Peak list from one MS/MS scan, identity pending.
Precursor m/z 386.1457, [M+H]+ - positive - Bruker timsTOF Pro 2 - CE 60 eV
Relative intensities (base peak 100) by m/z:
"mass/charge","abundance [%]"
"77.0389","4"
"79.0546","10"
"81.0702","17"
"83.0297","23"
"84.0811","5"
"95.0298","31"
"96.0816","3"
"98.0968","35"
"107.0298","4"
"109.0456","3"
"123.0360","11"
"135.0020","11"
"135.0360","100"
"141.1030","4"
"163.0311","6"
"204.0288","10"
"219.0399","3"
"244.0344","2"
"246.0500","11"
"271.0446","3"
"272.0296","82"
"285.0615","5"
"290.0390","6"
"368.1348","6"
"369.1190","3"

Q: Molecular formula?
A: C19H20FN5OS
Q: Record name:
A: 1-{1-[1-(4-fluorophenyl)-5-(thiophen-2-yl)-1H-1,2,4-triazole-3-carbonyl]piperidin-2-yl}methanamine
Q: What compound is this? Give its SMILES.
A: NCC1CCCCN1C(=O)c1nc(-c2cccs2)n(-c2ccc(F)cc2)n1
